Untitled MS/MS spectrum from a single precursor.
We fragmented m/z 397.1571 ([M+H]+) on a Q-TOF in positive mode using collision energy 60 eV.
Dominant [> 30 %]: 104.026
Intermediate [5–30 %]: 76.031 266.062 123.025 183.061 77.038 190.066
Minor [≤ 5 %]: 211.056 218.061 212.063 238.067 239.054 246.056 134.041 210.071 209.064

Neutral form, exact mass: 396.1485
The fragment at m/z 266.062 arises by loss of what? C6H13NO2
Signature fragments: 77.038 = phenyl
What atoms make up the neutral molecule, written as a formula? C22H21FN2O4
Functional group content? ester, amide, benzene ring, aryl fluoride
Canonical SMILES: CCN(CC)C(=O)COC(=O)c1ccccc1-c1ncc(-c2ccccc2F)o1
